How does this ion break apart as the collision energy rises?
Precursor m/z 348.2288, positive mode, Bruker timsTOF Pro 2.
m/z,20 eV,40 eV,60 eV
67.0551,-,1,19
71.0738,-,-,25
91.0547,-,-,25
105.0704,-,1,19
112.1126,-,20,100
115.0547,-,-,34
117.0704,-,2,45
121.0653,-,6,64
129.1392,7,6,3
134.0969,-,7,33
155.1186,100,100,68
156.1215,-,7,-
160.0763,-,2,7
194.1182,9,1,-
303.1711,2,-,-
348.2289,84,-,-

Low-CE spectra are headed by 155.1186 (C8H15N2O+); high-CE spectra are headed by 112.1126 (C7H14N+).
Q: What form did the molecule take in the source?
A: [M+H]+
Q: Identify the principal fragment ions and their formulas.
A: 155.1186 C8H15N2O+; 134.0969 C9H12N+; 121.0653 C8H9O+; 117.0704 C9H9+; 115.0547 C9H7+; 112.1126 C7H14N+; 105.0704 C8H9+; 71.0738 C4H9N+
Q: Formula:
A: C19H29N3O3
Q: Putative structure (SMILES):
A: COC(=O)C(C)(CNC(=O)NC1CCC(N(C)C)C1)c1ccccc1
